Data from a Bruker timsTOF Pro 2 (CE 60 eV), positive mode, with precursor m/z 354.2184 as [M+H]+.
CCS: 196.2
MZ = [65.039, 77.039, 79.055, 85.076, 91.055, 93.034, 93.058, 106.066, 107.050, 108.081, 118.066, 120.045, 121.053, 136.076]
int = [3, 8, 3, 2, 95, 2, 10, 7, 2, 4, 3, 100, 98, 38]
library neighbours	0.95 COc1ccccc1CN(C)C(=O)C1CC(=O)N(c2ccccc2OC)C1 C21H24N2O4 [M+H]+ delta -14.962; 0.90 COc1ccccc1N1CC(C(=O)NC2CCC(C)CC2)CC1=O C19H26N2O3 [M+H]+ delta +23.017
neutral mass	353.2103
formula	C21H27N3O2
fragments	136.076 C8H10NO+, 121.053 C7H7NO+, 120.045 C7H6NO+, 108.081 C7H10N+, 106.066 C7H8N+, 93.058 C6H7N+, 91.055 C7H7+, 77.039 C6H5+
smiles	N1(C(=O)CCNc2ccccc2OC)CCN(Cc2ccccc2)CC1
name	1-(4-benzylpiperazin-1-yl)-3-[(2-methoxyphenyl)amino]propan-1-one
